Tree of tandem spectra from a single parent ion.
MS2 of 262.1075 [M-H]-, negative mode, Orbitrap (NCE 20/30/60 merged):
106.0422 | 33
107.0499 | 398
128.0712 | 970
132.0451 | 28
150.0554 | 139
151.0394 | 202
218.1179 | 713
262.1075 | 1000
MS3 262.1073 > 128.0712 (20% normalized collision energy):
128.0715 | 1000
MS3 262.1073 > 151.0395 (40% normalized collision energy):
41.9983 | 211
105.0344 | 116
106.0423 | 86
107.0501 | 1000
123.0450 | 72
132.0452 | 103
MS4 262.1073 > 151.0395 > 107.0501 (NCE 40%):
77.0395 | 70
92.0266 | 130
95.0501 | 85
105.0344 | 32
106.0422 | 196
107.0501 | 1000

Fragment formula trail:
C14H16NO4- -(C8H6O2)-> C6H10NO2-
Question: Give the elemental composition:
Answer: C14H17NO4
Question: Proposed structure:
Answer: Cc1ccc(O)c(C(=O)N2CCC(C(=O)O)CC2)c1
